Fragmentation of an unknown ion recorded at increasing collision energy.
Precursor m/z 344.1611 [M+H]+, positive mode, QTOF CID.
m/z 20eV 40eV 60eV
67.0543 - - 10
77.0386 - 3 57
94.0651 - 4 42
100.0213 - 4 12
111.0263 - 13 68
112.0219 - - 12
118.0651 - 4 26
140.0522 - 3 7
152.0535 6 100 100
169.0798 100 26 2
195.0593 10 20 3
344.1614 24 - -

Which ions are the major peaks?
195.0593 C9H11N2OS+; 169.0798 C8H13N2S+; 112.0219 C5H6NS+; 111.0263 C6H7S+; 100.0213 C4H6NS+; 94.0651 C6H8N+; 77.0386 C6H5+
Which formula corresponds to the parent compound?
C16H23F2N3OS
Which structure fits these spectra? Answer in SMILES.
Cc1nc(C2CCCN2C(=O)NCC2CCC(F)(F)CC2)cs1
